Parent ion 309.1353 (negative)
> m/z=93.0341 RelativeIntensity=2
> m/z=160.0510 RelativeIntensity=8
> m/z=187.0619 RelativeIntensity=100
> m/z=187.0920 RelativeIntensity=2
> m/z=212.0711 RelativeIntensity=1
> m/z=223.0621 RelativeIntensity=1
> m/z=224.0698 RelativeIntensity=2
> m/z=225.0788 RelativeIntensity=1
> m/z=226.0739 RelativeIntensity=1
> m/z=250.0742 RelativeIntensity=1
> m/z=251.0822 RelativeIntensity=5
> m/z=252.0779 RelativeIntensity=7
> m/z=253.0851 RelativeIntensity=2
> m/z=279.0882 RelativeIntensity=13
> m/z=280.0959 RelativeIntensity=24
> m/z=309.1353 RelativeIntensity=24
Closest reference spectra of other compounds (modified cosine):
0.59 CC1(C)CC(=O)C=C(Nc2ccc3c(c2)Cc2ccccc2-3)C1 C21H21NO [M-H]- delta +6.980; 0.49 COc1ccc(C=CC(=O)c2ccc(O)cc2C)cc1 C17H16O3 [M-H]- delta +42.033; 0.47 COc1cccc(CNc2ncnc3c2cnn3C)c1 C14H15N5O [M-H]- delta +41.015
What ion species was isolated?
[M-H]-
Composition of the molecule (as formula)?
C17H18N4O2
Peak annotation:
280.0959 C15H12N4O2-, 279.0882 C15H11N4O2-, 252.0779 C14H10N3O2-, 187.0619 C9H7N4O-, 160.0510 C8H6N3O-
Can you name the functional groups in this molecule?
ketone, benzene ring
Connectivity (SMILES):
CCOc1ccc(C2C3=C(CCCC3=O)Nc3ncnn32)cc1
Instrument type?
Orbitrap ID-X
Energy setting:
NCE 45%
